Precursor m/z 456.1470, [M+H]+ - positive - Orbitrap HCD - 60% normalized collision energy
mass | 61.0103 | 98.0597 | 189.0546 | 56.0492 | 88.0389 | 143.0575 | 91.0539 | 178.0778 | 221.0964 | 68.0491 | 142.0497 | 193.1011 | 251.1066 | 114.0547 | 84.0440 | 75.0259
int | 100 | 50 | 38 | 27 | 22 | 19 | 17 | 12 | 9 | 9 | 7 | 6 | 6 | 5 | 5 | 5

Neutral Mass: 455.1403
Candidate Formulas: C24H25NO6S (-1.2 ppm), C15H30ClF3N3O3PS (+2.4 ppm), C20H27ClFN5S2 (+3.7 ppm), C19H20F3N5O5 (-4.2 ppm); 135 CHNOPSFCl formulas within 5 ppm
Formula: C24H25NO6S
Fragments: 189.0546 C11H9O3+, 98.0597 C5H8NO+, 61.0103 C2H5S+
Rdbe: 13
Name: EiM07-17099
Smiles: CSCCC(NC(=O)COc1ccc2c(C)c(Cc3ccccc3)c(=O)oc2c1)C(=O)O
